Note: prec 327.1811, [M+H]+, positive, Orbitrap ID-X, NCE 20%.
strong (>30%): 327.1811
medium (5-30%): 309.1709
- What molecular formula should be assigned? C18H22N4O2
- What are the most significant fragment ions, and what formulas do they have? 309.1709 C18H21N4O+
- What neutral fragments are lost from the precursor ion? H2O (water) to 309.1709
- What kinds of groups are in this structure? amide, methoxy, benzene ring, pyrrolidine, pyrimidine
- Can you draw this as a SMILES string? COc1cccc(C(=O)NCc2nc(C)cc(N3CCCC3)n2)c1
